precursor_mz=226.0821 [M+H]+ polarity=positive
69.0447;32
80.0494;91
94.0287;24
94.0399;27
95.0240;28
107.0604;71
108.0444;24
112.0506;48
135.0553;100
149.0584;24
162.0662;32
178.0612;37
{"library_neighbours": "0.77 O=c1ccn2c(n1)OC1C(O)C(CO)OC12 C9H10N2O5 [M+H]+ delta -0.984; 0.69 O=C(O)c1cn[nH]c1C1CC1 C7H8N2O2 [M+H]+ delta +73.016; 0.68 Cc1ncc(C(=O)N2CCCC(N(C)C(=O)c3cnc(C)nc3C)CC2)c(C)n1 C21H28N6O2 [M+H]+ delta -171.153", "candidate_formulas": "C7H13F2N3OS (+0.4 ppm), C9H11N3O4 (-0.6 ppm), C9H17ClFNS (-2.7 ppm)", "formula": "C9H11N3O4", "rdbe": "6", "smiles": "N=c1ccn2c(n1)OC1C(O)C(CO)OC12", "instrument": "Orbitrap ID-X", "collision_energy": "NCE 60%"}
